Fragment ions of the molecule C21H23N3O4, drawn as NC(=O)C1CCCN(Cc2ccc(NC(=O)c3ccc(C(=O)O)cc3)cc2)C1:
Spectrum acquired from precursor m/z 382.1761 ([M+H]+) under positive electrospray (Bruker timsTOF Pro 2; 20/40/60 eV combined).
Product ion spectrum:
84.0814 = 2 C5H10N+, 107.0495 = 5 C7H7O+, 112.0761 = 4 C6H10NO+, 121.0288 = 16 C7H5O2+, 129.1026 = 25 C6H13N2O+, 149.0239 = 100 C8H5O3+, 254.0818 = 54 C15H12NO3+, 382.1765 = 18 C21H24N3O4+
